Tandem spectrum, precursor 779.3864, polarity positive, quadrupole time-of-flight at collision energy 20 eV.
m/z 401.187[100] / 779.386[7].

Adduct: [2M+Na]+
Formula: C20H30N2O3S
Fragments: 401.187 C20H30N2NaO3S+
